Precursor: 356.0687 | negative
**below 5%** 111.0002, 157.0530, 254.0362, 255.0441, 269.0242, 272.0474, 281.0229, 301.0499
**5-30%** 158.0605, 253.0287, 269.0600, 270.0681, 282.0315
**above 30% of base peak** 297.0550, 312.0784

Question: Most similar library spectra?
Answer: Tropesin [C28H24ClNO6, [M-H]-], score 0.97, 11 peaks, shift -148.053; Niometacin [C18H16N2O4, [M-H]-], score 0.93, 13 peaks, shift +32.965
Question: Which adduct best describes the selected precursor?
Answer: [M-H]-
Question: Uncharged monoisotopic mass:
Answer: 357.0768
Question: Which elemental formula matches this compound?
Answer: C19H16ClNO4
Question: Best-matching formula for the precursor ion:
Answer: C19H15ClNO4-
Question: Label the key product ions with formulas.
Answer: 312.0784 C18H15ClNO2-, 297.0550 C17H12ClNO2-, 282.0315 C16H9ClNO2-
Question: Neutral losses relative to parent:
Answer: CO2 (carbon dioxide) to 312.0784
Question: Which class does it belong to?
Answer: Organoheterocyclic compounds > Indoles and derivatives > Benzoylindoles
Question: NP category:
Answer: Alkaloids; Tryptophan alkaloids
Question: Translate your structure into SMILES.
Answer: COc1ccc2c(c1)c(CC(=O)O)c(C)n2C(=O)c1ccc(Cl)cc1
Question: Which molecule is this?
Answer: indomethacin
Question: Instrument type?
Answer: Orbitrap ID-X
Question: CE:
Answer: merged NCE 15/20/60
